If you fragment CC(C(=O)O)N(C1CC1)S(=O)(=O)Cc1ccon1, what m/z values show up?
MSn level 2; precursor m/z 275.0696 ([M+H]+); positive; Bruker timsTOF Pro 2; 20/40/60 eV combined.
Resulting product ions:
strong (>30%): 84.0804 129.0798 165.1026
medium (5-30%): 82.0653 83.0748 94.0622 96.0796 98.0587 128.0710 189.0345 229.0617
weak (<5%): 94.0689
Collision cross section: 149.9
